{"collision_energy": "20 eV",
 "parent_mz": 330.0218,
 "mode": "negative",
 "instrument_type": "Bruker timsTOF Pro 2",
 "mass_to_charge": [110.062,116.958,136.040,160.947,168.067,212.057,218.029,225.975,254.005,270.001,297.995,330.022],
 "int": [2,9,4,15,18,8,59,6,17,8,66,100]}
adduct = [M-H]-
formula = C13H14ClNO5S
smiles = COC(=O)C(NC(=O)c1ccc(Cl)s1)C1CC(C(=O)O)C1
